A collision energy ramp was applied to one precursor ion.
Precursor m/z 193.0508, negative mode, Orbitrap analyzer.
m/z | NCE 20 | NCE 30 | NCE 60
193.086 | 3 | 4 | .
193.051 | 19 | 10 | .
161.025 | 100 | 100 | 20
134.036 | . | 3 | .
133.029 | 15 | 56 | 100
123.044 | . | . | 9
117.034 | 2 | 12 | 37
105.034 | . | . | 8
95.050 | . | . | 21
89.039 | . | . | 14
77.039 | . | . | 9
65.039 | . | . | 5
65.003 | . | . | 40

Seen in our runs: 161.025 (C9H5O3-) tops the low-energy scan, 133.029 (C8H5O2-) tops the high-energy scan.
Q: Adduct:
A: [M-H]-
Q: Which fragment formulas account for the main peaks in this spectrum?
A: 161.025 C9H5O3-; 133.029 C8H5O2-; 117.034 C8H5O-; 95.050 C6H7O-; 89.039 C7H5-; 65.003 C4HO-
Q: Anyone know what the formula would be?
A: C10H10O4
Q: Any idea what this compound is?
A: Methyl 2,5-dihydroxycinnamate
Q: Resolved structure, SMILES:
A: COC(=O)C=Cc1cc(O)ccc1O
Q: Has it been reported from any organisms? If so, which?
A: Murraya paniculata, Azadirachta indica
